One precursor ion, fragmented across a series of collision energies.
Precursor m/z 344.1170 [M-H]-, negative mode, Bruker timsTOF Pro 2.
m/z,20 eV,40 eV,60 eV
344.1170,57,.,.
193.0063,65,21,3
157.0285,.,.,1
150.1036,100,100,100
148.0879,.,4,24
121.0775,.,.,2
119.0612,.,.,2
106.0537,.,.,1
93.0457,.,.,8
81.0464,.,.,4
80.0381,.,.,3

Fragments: 193.0063 C10H6ClO2-, 150.1036 C8H12N3-, 148.0879 C8H10N3-
Formula: C18H20ClN3O2
Name: 2-(5-chloro-2,3-dihydro-1-benzofuran-7-yl)-1-[3-(1H-imidazol-2-yl)piperidin-1-yl]ethan-1-one
Smiles: O=C(Cc1cc(Cl)cc2c1OCC2)N1CCCC(c2ncc[nH]2)C1
